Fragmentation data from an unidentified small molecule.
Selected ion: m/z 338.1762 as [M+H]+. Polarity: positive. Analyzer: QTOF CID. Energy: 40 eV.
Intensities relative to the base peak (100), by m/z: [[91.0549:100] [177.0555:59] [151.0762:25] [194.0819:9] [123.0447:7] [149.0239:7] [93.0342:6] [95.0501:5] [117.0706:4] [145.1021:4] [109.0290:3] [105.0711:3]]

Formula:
C21H23NO3
functional_groups:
amide; benzene ring
Can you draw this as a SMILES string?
O=C(NCC1(c2ccccc2)CCC1)c1ccc2c(c1)OCCCO2
